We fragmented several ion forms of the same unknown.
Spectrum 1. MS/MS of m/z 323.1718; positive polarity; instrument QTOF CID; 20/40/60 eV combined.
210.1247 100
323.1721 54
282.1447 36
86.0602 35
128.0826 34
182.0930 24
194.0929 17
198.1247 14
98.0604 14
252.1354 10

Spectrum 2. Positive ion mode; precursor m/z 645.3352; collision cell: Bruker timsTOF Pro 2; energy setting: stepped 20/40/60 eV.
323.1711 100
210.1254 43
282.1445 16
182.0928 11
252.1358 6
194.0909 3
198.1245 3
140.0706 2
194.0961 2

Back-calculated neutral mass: 322.1645 from 323.1718 as [M+H]+, 322.1640 from 645.3352 as [2M+H]+.
1. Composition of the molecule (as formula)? C15H22N4O4
2. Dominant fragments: from the [2M+H]+ precursor, 323.1711 C15H23N4O4+, 252.1358 C12H18N3O3+, 210.1254 C10H16N3O2+, 194.0909 C9H12N3O2+, 182.0928 C8H12N3O2+
3. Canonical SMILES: CC(=O)N1CC(C(=O)N2CCOC(c3noc(C(C)C)n3)C2)C1
